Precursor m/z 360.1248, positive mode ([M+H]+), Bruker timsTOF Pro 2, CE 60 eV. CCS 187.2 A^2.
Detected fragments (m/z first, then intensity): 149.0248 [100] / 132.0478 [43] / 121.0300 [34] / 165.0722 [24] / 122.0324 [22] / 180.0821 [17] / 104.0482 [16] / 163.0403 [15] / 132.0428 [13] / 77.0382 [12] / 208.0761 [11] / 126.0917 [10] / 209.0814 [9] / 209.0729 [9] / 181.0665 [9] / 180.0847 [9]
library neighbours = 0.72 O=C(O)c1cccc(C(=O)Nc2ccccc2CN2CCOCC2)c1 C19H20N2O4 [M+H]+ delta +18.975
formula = C19H21NO4S
precursor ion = C19H22NO4S+
fragments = 180.0821 C13H10N+; 165.0722 C10H13S+; 149.0248 C8H5O3+; 121.0300 C7H5O2+; 104.0482 C7H6N+
groups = carboxylic acid, amide, benzene ring
smiles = c1c(CS(=O)C(C)(C)C)cccc1NC(=O)c1ccc(C(=O)O)cc1
